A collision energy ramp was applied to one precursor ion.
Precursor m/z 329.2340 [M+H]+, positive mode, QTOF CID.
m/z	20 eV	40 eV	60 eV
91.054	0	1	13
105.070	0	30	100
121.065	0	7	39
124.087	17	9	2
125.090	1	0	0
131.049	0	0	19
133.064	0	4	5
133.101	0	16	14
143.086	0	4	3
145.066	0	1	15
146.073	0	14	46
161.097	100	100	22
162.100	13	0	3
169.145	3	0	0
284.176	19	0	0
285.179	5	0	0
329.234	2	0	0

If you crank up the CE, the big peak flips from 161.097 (C11H13O+) to 105.070 (C8H9+).
Formula	C19H28N4O
Smiles	Cc1ccc2c(c1)OCCCC2NCC(c1cnn(C)c1)N(C)C
